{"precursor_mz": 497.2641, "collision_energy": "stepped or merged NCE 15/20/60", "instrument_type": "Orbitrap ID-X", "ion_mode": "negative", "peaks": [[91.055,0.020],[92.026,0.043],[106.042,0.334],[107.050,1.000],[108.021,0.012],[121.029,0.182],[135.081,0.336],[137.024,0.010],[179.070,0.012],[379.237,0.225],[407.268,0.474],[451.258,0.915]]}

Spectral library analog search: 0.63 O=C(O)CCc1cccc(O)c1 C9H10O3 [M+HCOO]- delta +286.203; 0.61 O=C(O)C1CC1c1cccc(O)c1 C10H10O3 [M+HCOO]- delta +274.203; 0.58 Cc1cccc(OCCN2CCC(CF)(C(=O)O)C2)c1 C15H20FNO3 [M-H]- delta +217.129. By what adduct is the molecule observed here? [M+HCOO]-. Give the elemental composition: C27H36N2O4. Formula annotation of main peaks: 451.258 C27H35N2O4-, 407.268 C26H35N2O2-, 379.237 C24H31N2O2-, 135.081 C9H11O-, 121.029 C7H5O2-, 107.050 C7H7O-, 106.042 C7H6O-, 92.026 C6H4O-. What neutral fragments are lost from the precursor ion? CH2O2 (formic acid from the adduct) to 451.258. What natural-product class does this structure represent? Terpenoids / Diterpenoids / Abietane diterpenoids. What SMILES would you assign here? C(C)(C)CC(NC(=O)Cc1ccc(C(=O)O)c(OCC)c1)c1ccccc1N1CCCCC1. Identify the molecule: Repaglinide. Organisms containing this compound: Salvia regla.
